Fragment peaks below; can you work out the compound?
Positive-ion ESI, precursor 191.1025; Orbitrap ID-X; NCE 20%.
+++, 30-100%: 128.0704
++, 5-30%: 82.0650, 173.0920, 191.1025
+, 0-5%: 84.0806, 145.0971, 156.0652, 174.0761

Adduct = [M+H]+
Formula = C7H14N2O4
Smiles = O=C(O)C(N)CCCC(N)C(=O)O
Name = 2,6-Diaminopimelic acid
Main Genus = Streptomyces
